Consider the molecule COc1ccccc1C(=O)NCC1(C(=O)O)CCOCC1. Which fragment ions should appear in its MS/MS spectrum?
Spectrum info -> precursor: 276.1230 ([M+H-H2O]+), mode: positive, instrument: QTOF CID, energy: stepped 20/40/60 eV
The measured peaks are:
[63.0221,2][C5H3+] [77.0387,25][C6H5+] [92.0256,3][C6H4O+] [135.0442,100][C8H7O2+] [136.0520,4][C8H8O2+] [219.1246,3][C13H17NO2+] [248.1303,13][C14H18NO3+] [276.1222,8][C15H18NO4+]
